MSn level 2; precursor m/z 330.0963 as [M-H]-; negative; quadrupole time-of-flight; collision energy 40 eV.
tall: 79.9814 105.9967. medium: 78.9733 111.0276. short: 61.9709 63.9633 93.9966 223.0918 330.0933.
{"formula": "C13H21N3O3S2", "smiles": "Cc1scc(C(=O)N2CCN(CCS(N)(=O)=O)CC2)c1C"}
